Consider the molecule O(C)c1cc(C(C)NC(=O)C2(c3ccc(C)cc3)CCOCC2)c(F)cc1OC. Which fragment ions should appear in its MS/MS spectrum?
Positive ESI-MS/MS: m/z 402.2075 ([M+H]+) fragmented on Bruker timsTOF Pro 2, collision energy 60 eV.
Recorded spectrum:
Tall (>30%): m/z 139.056 / 152.064 / 168.059 / 183.082
Medium (5-30%): m/z 103.055 / 105.071 / 109.046 / 117.071 / 119.086 / 122.053 / 123.061 / 125.041 / 137.041 / 138.048 / 140.064 / 145.102 / 148.053 / 151.056 / 153.036 / 163.076
